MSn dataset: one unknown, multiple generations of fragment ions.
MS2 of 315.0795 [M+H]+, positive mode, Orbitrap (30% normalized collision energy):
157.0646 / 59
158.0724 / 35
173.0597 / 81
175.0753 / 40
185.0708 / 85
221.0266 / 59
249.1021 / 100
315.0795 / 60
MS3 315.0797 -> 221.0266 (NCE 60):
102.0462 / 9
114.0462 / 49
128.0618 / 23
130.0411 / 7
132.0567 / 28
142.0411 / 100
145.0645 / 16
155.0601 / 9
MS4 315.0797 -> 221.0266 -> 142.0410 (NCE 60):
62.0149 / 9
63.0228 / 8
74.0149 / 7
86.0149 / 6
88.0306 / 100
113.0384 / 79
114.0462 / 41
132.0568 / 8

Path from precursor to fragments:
C16H15N2O3S+ -(C5H6N2)-> C11H9O3S+ -(CH3O2S)-> C10H6O+
Question: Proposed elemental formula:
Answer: C16H14N2O3S
Question: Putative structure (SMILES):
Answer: COc1ccc2cc(S(=O)(=O)Nc3ccccn3)ccc2c1
Question: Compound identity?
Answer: 6-methoxy-N-(2-pyridinyl)-2-naphthalenesulfonamide
